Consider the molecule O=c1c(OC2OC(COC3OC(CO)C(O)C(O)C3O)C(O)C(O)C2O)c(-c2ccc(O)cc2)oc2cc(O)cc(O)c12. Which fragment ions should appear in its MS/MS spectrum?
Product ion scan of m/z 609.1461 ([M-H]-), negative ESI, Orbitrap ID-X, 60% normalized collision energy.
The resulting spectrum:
| m/z | rel_int | ion |
| :-: | :-: | :-: |
| 151.0028 | 5 | C7H3O4- |
| 163.0028 | 6 | C8H3O4- |
| 185.0597 | 3 |  |
| 187.0390 | 4 |  |
| 197.0599 | 4 |  |
| 213.0545 | 6 |  |
| 227.0340 | 29 |  |
| 229.0495 | 31 |  |
| 239.0339 | 4 | C14H7O4- |
| 241.0497 | 6 | C14H9O4- |
| 255.0288 | 70 | C14H7O5- |
| 256.0366 | 9 | C14H8O5- |
| 257.0445 | 22 | C14H9O5- |
| 267.0287 | 3 | C15H7O5- |
| 284.0315 | 94 | C15H8O6- |
| 285.0395 | 100 | C15H9O6- |
